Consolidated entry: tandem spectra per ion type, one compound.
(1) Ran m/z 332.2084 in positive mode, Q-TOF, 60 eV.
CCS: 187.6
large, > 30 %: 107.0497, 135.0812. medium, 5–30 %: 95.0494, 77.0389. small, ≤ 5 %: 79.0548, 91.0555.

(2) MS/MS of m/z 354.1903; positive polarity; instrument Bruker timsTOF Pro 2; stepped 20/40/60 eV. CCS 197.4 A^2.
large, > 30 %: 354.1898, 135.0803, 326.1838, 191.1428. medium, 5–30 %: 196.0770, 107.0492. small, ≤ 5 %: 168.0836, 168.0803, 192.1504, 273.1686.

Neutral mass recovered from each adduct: 331.2011 from 332.2084 as [M+H]+; 331.2011 from 354.1903 as [M+Na]+.
Molecular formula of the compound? C17H25N5O2. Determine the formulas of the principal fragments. from the [M+Na]+ precursor, 191.1428 C13H19O+; 135.0803 C9H11O+; 107.0492 C7H7O+. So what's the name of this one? N,2-dimethyl-2-[4-(2-methylpropoxy)phenyl]-N-[(1H-1,2,3,4-tetrazol-5-yl)methyl]propanamide. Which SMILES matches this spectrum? C(Oc1ccc(C(C)(C)C(=O)N(C)Cc2nnn[nH]2)cc1)C(C)C.
